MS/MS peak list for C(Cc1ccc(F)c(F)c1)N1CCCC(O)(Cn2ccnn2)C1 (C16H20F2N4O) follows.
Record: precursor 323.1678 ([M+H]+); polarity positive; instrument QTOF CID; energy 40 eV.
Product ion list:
- '96.0810','5.3' <C6H10N+>
- '101.0392','12.0'
- '109.0890','5.6'
- '110.0967','10.3' <C7H12N+>
- '121.0452','12.3' <C8H6F+>
- '141.0517','100.0' <C8H7F2+>
- '236.1255','17.4' <C14H16F2N+>
- '238.1407','14.1' <C14H18F2N+>
